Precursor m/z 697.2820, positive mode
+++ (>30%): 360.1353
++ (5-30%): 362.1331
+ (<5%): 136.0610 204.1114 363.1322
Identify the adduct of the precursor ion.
[2M+Na]+
So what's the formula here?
C16H23N3O3S
What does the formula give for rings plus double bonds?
7
Canonical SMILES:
O=C(C1CCCN1S(=O)(=O)Cc1ccccc1)N1CCNCC1
Instrument:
Bruker timsTOF Pro 2
CE:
20/40/60 eV combined
Collision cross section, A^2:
256.7
